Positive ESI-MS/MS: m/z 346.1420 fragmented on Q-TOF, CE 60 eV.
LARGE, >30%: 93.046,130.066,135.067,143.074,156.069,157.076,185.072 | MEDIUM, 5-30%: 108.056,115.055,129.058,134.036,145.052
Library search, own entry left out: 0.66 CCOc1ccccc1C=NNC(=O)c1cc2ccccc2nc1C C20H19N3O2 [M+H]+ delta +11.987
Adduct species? [M+H]+
Possible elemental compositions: C18H15N7O (+2.7 ppm), C11H25Cl2N5O3 (+3.7 ppm), C14H20F5NO3 (-4.7 ppm), C12H28NO6PS (-8.0 ppm), C10H22F2N5O4P (-8.8 ppm); 61 CHNOPSFCl formulas within 10 ppm
Give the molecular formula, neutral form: C18H15N7O
Which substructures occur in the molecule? urea; benzene ring; pyridine
Enter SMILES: O=C(NCc1ccnc2ccccc12)Nc1cccnc1-n1cncn1
Give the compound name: 3-[(quinolin-4-yl)methyl]-1-[2-(1H-1,2,4-triazol-1-yl)pyridin-3-yl]urea
